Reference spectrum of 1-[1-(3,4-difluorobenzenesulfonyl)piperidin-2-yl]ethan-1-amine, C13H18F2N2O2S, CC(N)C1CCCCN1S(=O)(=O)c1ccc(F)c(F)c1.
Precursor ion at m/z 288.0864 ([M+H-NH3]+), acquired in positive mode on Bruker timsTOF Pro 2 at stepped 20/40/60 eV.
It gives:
mzs = [113.0213, 175.0057, 143.0043, 134.0622, 246.0390, 80.0229, 261.9771];
intensities = [100, 75, 69, 56, 54, 6, 6];
assignment = ["C6H3F2+", "", "C5H5NO2S+", "", "C10H10F2NO2S+", "", ""]
Ion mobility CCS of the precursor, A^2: 158.5
